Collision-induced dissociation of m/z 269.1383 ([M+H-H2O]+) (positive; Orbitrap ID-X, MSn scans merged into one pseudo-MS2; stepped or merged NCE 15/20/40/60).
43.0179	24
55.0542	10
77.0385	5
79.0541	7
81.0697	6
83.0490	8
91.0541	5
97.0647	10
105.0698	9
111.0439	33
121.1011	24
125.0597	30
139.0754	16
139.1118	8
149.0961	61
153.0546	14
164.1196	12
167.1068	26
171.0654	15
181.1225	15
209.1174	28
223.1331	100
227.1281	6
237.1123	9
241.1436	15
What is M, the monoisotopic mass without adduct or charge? 286.1416
Composition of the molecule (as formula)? C14H22O6
Class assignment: Fatty alcohols
In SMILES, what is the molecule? CC(CC)(C(=O)CC1C(=O)OC(C)(O)C1C)C(=O)OC
What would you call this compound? methyl 2-ethyl-4-[(3R,4R,5S)-5-hydroxy-4,5-dimethyl-2-oxooxolan-3-yl]-2-methyl-3-oxobutanoate
